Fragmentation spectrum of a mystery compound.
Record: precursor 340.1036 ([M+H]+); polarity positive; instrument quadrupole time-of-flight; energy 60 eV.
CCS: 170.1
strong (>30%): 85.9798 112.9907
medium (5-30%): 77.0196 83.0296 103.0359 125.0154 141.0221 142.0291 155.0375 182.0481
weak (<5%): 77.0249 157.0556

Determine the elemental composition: C13H17ClF3N3O2. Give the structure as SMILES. CCC(NC(=O)c1nc(C(C)C)ncc1Cl)C(O)C(F)(F)F.
